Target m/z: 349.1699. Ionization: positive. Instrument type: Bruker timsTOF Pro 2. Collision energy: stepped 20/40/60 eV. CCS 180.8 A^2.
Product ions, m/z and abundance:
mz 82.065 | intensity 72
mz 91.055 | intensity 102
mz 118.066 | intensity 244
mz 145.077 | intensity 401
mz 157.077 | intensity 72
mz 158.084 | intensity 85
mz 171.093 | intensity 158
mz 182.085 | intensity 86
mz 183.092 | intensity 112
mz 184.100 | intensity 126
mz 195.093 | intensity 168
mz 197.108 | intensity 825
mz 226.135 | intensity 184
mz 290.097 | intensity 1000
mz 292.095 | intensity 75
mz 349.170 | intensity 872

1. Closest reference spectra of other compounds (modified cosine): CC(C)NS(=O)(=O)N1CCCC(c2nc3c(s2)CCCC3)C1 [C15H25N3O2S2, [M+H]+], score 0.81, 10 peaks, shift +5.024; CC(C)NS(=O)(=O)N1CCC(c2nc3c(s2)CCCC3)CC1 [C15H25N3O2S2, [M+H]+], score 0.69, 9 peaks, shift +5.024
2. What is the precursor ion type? [M+H]+
3. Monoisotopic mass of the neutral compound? 348.1620
4. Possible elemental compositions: C17H24N4O2S (+1.8 ppm), C14H28ClF3N2S (+3.6 ppm), C19H25ClN2O2 (+6.2 ppm), C20H26FO2P (-8.1 ppm), C15H23F3N4S (+8.8 ppm); 58 CHNOPSFCl formulas within 10 ppm
5. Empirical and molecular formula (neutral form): C17H24N4O2S
6. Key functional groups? sulfonamide; benzene ring; piperidine; imidazole
7. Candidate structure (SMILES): CCN(C)S(=O)(=O)N1CCCC(c2nc(-c3ccccc3)c[nH]2)C1
